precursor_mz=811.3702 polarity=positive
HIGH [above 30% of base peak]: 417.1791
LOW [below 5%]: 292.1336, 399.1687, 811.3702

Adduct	[2M+Na]+
Formula	C23H26N2O4
Precursor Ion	C46H52N4NaO8+
Smiles	CCN(CC(=O)Nc1ccc2c(c1)OCCO2)C(=O)c1ccc2c(c1)CCCC2
Name	N-(2,3-dihydro-1,4-benzodioxin-6-yl)-2-[N-ethyl-1-(5,6,7,8-tetrahydronaphthalen-2-yl)formamido]acetamide
Instrument	Bruker timsTOF Pro 2
Collision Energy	stepped 20/40/60 eV
Ccs	288.2
